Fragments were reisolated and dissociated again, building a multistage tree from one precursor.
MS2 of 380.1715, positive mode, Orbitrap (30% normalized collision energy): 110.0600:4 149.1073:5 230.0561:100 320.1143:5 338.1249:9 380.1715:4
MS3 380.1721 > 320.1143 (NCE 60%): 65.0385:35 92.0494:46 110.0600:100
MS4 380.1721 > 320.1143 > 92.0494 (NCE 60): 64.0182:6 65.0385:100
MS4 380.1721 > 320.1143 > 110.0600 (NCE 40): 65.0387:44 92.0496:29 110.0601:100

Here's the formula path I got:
C20H22N5O3+ -(C3H8O)-> C17H14N5O2+ -(C11H8N4O2)-> C6H6N+
adduct: [M+H]+
formula: C20H21N5O3
smiles: CC(C)N(Cc1ccccn1)C(=O)c1cnc2c(c1)c(=O)[nH]c(=O)n2C1CC1
